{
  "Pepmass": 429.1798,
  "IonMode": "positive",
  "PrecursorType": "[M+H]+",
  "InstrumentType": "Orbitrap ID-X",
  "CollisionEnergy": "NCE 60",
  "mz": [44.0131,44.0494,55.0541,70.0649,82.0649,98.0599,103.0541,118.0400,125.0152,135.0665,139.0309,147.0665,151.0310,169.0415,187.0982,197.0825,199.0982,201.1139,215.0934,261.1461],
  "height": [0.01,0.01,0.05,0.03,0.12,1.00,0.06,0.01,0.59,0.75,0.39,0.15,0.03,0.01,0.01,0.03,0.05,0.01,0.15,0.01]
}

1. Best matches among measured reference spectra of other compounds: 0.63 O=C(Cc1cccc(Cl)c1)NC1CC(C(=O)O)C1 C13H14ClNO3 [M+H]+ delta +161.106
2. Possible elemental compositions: C21H25ClN6O2 (-0.5 ppm), C15H30Cl2F4N4O (-1.8 ppm), C18H26ClFN6O3 (-3.2 ppm), C11H25F5N8O2S (-3.8 ppm); 83 CHNOPSFCl formulas within 5 ppm
3. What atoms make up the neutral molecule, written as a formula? C21H25ClN6O2
4. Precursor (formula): C21H26ClN6O2+
5. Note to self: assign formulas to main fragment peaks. 215.0934 C11H11N4O+; 147.0665 C7H7N4+; 139.0309 C8H8Cl+; 135.0665 C6H7N4+; 125.0152 C7H6Cl+; 103.0541 C8H7+; 98.0599 C5H8NO+; 82.0649 C5H8N+
6. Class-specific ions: 125.0152 = chlorobenzyl
7. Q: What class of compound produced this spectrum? Amino acids, peptides, and analogues
8. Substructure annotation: amide; alcohol; primary amine; benzene ring; piperidine; pyrimidine; aryl chloride
9. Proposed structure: NC1(C(=O)NC(CCO)c2ccc(Cl)cc2)CCN(c2ncnc3[nH]ccc23)CC1
10. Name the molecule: capivasertib
